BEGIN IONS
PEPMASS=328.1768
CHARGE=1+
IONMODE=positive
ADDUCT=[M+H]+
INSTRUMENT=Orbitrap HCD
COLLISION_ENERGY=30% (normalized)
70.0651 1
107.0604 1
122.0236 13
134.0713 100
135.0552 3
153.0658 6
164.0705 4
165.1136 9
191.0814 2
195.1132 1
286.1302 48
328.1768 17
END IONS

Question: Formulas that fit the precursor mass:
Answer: C17H21N5O2 (0.0 ppm), C13H26FNO7 (+0.6 ppm), C14H30FNO2S2 (-2.1 ppm); 14 CHNOPSFCl formulas within 5 ppm
Question: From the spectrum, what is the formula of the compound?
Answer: C17H21N5O2
Question: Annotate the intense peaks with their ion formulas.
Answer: 286.1302 C14H16N5O2+; 134.0713 C7H8N3+; 122.0236 C6H4NO2+
Question: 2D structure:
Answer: CC(C)Oc1ccc(C(=O)N(C)C2CN(c3cnccn3)C2)cn1
